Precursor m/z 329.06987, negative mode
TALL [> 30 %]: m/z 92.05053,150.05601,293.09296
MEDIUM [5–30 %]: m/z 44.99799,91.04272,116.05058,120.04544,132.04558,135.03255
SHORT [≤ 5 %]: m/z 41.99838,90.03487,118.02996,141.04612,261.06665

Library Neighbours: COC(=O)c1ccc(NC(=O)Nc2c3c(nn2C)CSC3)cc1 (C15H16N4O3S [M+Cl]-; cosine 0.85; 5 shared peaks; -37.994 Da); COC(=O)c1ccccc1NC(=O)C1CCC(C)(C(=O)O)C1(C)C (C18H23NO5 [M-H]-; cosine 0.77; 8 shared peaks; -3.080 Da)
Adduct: [M+Cl]-
Candidate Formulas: C17H14N2O3 (+0.1 ppm), C8H16FN6O3P (-0.3 ppm), C11H20Cl2N4O (-3.2 ppm); 20 CHNOPSFCl formulas within 5 ppm
Formula: C17H14N2O3
Fragments: 293.09296 C17H13N2O3-; 150.05601 C8H8NO2-; 116.05058 C8H6N-; 92.05053 C6H6N-; 91.04272 C6H5N-
Diagnostic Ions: 41.99838 = cyanate
Class: Benzene and substituted derivatives
Name: Cephalandole B
Smiles: COC(=O)c1ccccc1NC(=O)c1c[nH]c2ccccc12
Instrument: Orbitrap ID-X, MSn scans merged into one pseudo-MS2
Collision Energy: NCE 15/20/40/60 merged
